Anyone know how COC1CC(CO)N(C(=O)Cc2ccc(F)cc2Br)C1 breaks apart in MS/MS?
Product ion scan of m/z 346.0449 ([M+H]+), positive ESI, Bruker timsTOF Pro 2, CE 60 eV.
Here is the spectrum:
m/z	80.0502	82.0661	100.0761	107.0299	108.0379	186.9561
Rel. Int.	0.039	0.060	0.042	0.119	0.249	1.000
CCS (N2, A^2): 164.9
